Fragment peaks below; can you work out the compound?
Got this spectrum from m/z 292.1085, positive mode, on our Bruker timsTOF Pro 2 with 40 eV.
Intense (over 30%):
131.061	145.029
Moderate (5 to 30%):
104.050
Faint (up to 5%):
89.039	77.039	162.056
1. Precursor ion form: [M+H]+
2. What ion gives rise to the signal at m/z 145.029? C9H5O2+
3. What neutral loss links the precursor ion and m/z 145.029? C8H9N3
4. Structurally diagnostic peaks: 77.039 = phenyl
5. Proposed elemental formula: C17H13N3O2
6. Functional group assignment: amide; benzene ring; furan; imidazole
7. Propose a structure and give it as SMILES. O=C(NCc1nc2ccccc2[nH]1)c1cc2ccccc2o1
